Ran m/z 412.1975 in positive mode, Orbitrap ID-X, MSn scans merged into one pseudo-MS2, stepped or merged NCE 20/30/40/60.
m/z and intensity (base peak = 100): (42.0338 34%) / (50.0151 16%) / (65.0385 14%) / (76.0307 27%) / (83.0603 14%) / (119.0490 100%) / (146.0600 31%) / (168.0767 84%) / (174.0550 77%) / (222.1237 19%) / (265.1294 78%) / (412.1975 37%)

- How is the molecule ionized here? [M+H]+
- what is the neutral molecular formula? C21H25N5O4
- What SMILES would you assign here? COc1ccc2cc(C(=O)NC3CCN(c4cn(C)c(=O)n(C)c4=O)CC3)[nH]c2c1
